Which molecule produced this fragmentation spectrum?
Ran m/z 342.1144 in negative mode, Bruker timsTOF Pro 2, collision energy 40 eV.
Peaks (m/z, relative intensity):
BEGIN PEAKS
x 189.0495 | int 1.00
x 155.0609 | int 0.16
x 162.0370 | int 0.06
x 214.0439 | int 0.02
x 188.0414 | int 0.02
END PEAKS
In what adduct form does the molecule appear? [M-H]-
What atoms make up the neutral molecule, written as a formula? C15H17N7OS
Output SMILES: Cc1ccccc1-c1cnc(NC(=O)NC(C)c2nnnn2C)s1
